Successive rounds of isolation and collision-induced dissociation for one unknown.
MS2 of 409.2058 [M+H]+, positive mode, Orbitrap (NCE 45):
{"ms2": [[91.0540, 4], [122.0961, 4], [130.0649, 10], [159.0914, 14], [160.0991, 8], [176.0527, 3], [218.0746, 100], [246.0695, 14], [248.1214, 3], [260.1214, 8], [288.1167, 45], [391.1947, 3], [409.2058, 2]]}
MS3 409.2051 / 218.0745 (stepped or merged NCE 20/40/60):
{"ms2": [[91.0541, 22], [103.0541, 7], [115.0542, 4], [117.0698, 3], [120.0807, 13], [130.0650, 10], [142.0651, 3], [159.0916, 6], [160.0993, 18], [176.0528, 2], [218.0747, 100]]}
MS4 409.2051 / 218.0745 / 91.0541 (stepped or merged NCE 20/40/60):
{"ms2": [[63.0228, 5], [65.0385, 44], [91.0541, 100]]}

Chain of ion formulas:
C23H29N4OS+, minus C12H17NO gives C11H12N3S+, minus C4H5N3S gives C7H7+
Give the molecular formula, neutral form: C23H28N4OS
Connectivity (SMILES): CCCn1c(CCc2ccccc2)nnc1SCC(=O)Nc1c(C)cccc1C
Putative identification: N-(2,6-dimethylphenyl)-2-{[5-(2-phenylethyl)-4-propyl-4H-1,2,4-triazol-3-yl]sulfanyl}acetamide
